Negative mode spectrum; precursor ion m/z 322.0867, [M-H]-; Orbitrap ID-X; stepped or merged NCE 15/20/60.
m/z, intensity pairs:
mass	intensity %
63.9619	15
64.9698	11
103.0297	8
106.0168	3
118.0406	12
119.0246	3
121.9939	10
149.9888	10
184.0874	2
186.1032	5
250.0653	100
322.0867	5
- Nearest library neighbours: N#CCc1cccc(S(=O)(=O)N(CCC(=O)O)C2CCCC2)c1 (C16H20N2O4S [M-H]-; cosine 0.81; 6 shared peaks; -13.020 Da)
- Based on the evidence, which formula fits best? C14H17N3O4S
- Major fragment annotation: 250.0653 C11H12N3O2S-, 64.9698 HO2S-, 63.9619 O2S-
- functional_groups: carboxylic acid; nitrile; sulfonamide; pyridine
- What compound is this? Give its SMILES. N#Cc1cncc(S(=O)(=O)N(CCC(=O)O)C2CCCC2)c1
